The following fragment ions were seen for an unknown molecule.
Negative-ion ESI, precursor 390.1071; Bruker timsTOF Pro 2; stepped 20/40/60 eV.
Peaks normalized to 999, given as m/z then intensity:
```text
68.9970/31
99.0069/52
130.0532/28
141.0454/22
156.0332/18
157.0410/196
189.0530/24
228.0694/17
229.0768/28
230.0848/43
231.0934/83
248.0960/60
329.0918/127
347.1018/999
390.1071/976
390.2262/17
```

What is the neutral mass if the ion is [M-H]-? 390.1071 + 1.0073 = 391.1144 Da.
Mass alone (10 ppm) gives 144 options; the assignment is C19H16F3N3O3, error 0.0 ppm, RDBE 12.
Fragment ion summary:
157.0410 C9H5N2O-, loss of C10H10F3NO2
99.0069 C2H2F3O-, loss of C17H13N3O2
Confirmed: Cc1cc(-c2nnco2)ccc1NC(=O)c1ccc(COCC(F)(F)F)cc1 (C19H16F3N3O3).
